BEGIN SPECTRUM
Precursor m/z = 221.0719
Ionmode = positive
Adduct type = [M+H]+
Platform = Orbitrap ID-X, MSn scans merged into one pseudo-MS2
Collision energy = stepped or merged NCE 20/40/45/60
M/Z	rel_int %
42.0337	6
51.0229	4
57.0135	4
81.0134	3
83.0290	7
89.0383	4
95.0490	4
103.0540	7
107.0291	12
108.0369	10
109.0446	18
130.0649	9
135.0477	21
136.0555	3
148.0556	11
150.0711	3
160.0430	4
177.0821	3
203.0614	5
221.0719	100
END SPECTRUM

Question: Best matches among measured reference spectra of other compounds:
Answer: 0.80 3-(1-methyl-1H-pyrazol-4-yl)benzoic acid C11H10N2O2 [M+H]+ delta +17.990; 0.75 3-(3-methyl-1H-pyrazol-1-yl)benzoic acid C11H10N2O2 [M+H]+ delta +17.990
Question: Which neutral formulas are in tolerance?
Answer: C11H9FN2O2 (-0.8 ppm), C8H13ClF4 (+2.0 ppm), C6H10ClFN6 (+3.1 ppm), C13H13ClO (-3.9 ppm), C14H8N2O (+4.4 ppm); 6 CHNOPSFCl formulas within 5 ppm
Question: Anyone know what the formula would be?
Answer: C11H9FN2O2
Question: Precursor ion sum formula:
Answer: C11H10FN2O2+
Question: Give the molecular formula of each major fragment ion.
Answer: 203.0614 C11H8FN2O+; 109.0446 C7H6F+; 107.0291 C7H4F+
Question: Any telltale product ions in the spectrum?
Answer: 109.0446 = fluorobenzyl
Question: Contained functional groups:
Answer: carboxylic acid, benzene ring, pyrazole, aryl fluoride
Question: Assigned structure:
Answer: Cn1cc(-c2ccc(F)c(C(=O)O)c2)cn1
